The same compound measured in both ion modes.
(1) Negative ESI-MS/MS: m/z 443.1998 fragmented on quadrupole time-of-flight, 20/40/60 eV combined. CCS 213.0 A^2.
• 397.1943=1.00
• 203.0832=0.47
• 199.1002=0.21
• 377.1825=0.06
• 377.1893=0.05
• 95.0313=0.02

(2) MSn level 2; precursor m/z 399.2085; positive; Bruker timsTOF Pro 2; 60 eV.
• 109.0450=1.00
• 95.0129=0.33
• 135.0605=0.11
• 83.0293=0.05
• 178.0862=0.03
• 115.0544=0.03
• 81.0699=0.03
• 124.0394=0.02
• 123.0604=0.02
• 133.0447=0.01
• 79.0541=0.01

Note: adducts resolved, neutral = 398.2016 from 443.1998 as [M+HCOO]-; 398.2012 from 399.2085 as [M+H]+.
{"formula": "C23H27FN2O3", "fragments": "from the [M+H]+ precursor, 178.0862 C10H12NO2+, 135.0605 C9H8F+, 109.0450 C7H6F+, 95.0129 C5H3O2+", "smiles": "C1CC(C(=O)NC(c2ccccc2F)C2CCCC2)CCN1C(=O)c1ccco1"}
